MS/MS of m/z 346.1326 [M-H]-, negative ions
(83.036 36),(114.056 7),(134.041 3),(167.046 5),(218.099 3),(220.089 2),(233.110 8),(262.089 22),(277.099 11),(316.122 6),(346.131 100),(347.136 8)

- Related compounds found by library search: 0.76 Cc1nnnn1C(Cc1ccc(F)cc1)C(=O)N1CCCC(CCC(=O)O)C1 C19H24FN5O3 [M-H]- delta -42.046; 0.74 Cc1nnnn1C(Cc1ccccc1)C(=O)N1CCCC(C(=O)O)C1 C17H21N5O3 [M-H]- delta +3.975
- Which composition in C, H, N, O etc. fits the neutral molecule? C16H18FN5O3
- In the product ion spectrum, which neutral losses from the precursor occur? CH2O (formaldehyde) to 316.122
- Functional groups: carboxylic acid; amide; benzene ring; pyrrolidine; aryl fluoride
- Any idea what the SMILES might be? Cc1nnnn1C(Cc1ccc(F)cc1)C(=O)N1CCC(C(=O)O)C1
- Common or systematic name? 1-[3-(4-fluorophenyl)-2-(5-methyl-1H-1,2,3,4-tetrazol-1-yl)propanoyl]pyrrolidine-3-carboxylic acid
- Instrument: Bruker timsTOF Pro 2
- Which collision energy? 20 eV
- Collision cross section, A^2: 183.6
